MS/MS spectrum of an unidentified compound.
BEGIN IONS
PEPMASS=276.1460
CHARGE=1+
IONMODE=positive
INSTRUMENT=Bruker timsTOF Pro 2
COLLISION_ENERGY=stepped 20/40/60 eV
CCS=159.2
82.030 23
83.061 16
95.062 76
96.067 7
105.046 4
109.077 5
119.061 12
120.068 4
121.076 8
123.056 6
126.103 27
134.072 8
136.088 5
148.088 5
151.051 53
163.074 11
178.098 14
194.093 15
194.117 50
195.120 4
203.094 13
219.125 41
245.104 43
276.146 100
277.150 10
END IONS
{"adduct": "[M+H]+", "precursor_ion": "C13H18N5O2+", "formula": "C13H17N5O2", "smiles": "CN1C(=O)CC(NCc2ccno2)C1c1ccnn1C"}
